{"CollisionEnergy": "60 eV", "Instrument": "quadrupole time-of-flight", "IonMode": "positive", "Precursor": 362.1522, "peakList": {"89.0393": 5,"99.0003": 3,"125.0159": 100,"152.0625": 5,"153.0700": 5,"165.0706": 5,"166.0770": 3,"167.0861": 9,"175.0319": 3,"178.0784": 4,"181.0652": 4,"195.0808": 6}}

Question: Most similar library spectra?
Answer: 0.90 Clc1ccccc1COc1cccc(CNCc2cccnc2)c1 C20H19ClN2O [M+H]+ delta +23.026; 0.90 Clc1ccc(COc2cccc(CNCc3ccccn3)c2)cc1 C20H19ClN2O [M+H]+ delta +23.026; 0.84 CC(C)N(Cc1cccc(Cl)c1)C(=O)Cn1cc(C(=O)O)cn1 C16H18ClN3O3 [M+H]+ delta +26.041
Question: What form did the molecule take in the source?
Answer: [M+H]+
Question: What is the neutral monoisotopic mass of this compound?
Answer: 361.1445
Question: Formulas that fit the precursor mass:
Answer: C20H24ClNO3 (+1.3 ppm), C9H22F2N7O4P (+2.8 ppm), C14H25ClN5O2P (+4.1 ppm); 81 CHNOPSFCl formulas within 10 ppm
Question: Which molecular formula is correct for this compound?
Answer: C20H24ClNO3
Question: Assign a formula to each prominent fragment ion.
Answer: 195.0808 C14H11O+; 167.0861 C13H11+; 165.0706 C13H9+; 153.0700 C12H9+; 125.0159 C7H6Cl+
Question: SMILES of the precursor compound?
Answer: c1c(CNCC2(O)CCOCC2)cccc1OCc1ccccc1Cl
